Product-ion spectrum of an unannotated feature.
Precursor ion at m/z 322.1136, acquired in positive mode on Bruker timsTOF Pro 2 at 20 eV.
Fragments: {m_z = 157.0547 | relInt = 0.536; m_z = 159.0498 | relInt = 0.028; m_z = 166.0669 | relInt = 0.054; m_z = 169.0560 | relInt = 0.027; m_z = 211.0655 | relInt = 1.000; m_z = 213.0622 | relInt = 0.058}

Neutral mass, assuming [M+H]+: 322.1136 - 1.0073 = 321.1063 Da.
Taking C14H16FN5OS from the 51 candidates at 10 ppm (+1.1 ppm error, RDBE 9).
Peak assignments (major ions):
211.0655 C8H11N4OS+, loss of C6H6FN
166.0669 C9H9FNO+, loss of C5H8N4S
157.0547 C5H9N4S+, loss of C9H8FNO
Fragment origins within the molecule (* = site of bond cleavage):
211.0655 *C(=O)CCSc1nnc(N)n1C1CC1
166.0669 *CCC(=O)Nc1cccc(F)c1
157.0547 *Sc1nnc(N)n1C1CC1
Compound: C1CC1n1c(N)nnc1SCCC(=O)Nc1cccc(F)c1; Formula: C14H16FN5OS
